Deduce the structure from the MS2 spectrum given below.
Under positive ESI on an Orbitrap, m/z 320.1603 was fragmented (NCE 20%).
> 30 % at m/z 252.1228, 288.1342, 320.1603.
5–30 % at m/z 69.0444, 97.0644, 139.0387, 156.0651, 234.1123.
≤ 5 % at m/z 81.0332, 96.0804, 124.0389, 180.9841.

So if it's [M+H]+, the molecule itself is 320.1603 - 1.0073 = 319.1530 Da.
18 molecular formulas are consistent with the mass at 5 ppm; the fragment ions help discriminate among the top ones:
C14H23F2N3OS +0.1 ppm, 97%
C16H21N3O4 -0.6 ppm, 99%
C9H21N9O2S -2.7 ppm, 89%
Checked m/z 124.0389 again - fits C6H6NO2+ under C16H21N3O4, nothing fits under C14H23F2N3OS.
C16H21N3O4 is favoured by the fragmentation data (-0.6 ppm; RDBE 8).
Consistent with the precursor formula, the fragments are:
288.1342 C15H18N3O3+, loss of methanol (CH4O)
252.1228 C13H18NO4+, loss of C3H4N2
234.1123 C13H16NO3+, loss of C3H6N2O
156.0651 C7H10NO3+, loss of C9H12N2O
139.0387 C7H7O3+, loss of C9H15N3O
97.0644 C6H9O+, loss of C10H13N3O3
69.0444 C3H5N2+, loss of C13H17NO4
Explained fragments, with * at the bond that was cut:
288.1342 *Cc1ccc(C(=O)NC2CC(Cn3ccnc3)CC2O)o1
252.1228 *CC1CC(O)C(NC(=O)c2ccc(COC)o2)C1
234.1123 *CC1CC(*)C(NC(=O)c2ccc(COC)o2)C1
156.0651 *NC(=O)c1ccc(COC)o1
Taken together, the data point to O=C(NC1CC(Cn2ccnc2)CC1O)c1ccc(COC)o1 (C16H21N3O4).
